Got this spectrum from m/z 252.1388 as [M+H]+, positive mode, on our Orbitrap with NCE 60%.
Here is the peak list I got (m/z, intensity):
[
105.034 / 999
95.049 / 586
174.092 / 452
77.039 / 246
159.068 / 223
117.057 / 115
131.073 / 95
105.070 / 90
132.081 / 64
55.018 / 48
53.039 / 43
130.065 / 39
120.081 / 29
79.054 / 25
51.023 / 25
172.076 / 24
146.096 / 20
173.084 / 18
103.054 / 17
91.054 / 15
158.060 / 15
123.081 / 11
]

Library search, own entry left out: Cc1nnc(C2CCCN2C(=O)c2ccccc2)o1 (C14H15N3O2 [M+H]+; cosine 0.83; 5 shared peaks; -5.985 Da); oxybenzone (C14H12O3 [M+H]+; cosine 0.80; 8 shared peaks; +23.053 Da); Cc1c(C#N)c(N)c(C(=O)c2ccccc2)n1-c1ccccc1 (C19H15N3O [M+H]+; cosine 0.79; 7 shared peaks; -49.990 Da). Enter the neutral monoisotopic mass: 251.1310. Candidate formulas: C17H17NO (+2.0 ppm), C7H15F2N7O (+3.6 ppm), C9H21N3O3S (+4.6 ppm); 5 CHNOPSFCl formulas within 5 ppm. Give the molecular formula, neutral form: C17H17NO. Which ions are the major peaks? 174.092 C11H12NO+; 159.068 C10H9NO+; 132.081 C9H10N+; 131.073 C9H9N+; 117.057 C8H7N+; 105.070 C8H9+; 105.034 C7H5O+; 77.039 C6H5+. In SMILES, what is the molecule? Cc1ccc(C)c(NC=CC(=O)c2ccccc2)c1.
